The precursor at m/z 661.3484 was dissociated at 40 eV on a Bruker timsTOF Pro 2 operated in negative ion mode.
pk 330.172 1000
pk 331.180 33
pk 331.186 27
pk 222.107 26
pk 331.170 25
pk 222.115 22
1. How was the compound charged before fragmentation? [2M-H]-
2. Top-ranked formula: C19H25NO4
3. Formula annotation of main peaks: 330.172 C19H24NO4-
4. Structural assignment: CC(Cc1cccc(O)c1)NC(=O)C12CCC(C(=O)O)(CC1)CC2
